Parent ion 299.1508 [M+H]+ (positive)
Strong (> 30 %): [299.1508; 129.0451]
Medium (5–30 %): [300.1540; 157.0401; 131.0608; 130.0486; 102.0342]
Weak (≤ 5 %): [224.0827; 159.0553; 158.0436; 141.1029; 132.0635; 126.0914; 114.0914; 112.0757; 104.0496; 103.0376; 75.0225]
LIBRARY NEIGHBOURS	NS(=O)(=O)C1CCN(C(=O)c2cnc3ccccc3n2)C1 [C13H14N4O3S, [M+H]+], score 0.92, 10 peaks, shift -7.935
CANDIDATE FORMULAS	C8H20ClFN8O (+0.9 ppm), C16H18N4O2 (+1.8 ppm), C12H23FO7 (+2.5 ppm), C13H22ClF3N2 (+3.9 ppm), C15H23ClN2O2 (-4.3 ppm); 28 CHNOPSFCl formulas within 10 ppm
FORMULA	C16H18N4O2
FRAGMENTS	157.0401 C9H5N2O+, 131.0608 C8H7N2+, 129.0451 C8H5N2+
SMILES	CN1CCOC2CN(C(=O)c3nccc4cccnc34)CC21
NAME	rac-8-[(4aR,7aS)-4-methyl-octahydropyrrolo[3,4-b][1,4]oxazine-6-carbonyl]-1,7-naphthyridine
INSTRUMENT	Bruker timsTOF Pro 2
COLLISION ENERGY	20/40/60 eV combined
CCS	166.5
